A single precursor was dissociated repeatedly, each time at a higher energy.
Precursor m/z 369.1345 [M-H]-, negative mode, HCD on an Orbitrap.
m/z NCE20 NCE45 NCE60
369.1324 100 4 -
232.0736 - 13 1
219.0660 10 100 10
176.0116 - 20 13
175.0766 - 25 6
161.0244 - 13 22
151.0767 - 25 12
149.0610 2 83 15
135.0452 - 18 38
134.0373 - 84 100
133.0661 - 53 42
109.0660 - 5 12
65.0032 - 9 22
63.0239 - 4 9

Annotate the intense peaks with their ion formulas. 232.0736 C13H12O4-, 219.0660 C12H11O4-, 176.0116 C9H4O4-, 175.0766 C11H11O2-, 161.0244 C9H5O3-, 151.0767 C9H11O2-, 149.0610 C9H9O2-, 135.0452 C8H7O2-. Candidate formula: C21H22O6. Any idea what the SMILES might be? c1cc(O)c(OC)cc1C1CC(=O)c2c(cc(O)c(CC=C(C)C)c2O)O1. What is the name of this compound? 5,7-dihydroxy-2-(4-hydroxy-3-methoxyphenyl)-6-(3-methylbut-2-enyl)-2,3-dihydrochromen-4-one.
